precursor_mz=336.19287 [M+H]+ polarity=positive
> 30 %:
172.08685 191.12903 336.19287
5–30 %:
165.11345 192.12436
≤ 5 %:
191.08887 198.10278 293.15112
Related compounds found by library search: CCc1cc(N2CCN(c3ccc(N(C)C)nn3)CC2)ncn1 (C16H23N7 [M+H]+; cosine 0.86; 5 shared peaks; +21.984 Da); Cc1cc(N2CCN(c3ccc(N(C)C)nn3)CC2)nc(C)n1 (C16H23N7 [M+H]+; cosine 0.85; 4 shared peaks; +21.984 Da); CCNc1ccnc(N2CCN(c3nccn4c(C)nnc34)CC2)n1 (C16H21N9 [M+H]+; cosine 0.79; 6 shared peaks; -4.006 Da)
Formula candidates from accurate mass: C10H22F5N7 (-0.3 ppm), C18H21N7 (-0.7 ppm), C20H24F3N (-1.5 ppm), C17H25N3O4 (+3.2 ppm), C15H27F2N3OS (+3.9 ppm); 13 CHNOPSFCl formulas within 5 ppm
Give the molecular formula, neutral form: C18H21N7
Precursor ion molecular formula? C18H22N7+
Label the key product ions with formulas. 192.12436 C9H14N5+; 191.12903 C10H15N4+; 172.08685 C10H10N3+; 165.11345 C8H13N4+
Which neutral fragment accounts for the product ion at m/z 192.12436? C9H8N2
Identify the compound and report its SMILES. CN(C)c1cc(N2CCN(c3ncnc4ccccc34)CC2)ncn1
Instrument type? Orbitrap ID-X
CE: NCE 30
